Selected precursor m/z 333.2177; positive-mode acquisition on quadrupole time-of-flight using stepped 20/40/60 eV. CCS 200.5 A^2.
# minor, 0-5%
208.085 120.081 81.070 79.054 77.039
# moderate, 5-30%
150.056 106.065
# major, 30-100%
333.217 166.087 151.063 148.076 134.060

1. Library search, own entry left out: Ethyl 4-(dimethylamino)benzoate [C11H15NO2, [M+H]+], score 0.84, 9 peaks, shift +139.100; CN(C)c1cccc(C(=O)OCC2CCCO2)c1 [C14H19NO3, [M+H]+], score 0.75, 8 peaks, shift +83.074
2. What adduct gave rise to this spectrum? [M+H]+
3. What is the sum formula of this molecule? C19H28N2O3
4. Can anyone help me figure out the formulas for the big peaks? 166.087 C9H12NO2+, 151.063 C8H9NO2+, 150.056 C8H8NO2+, 148.076 C9H10NO+, 134.060 C8H8NO+
5. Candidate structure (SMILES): CN(C)c1ccc(C(=O)OCC(=O)NC2CCCC(C)C2C)cc1
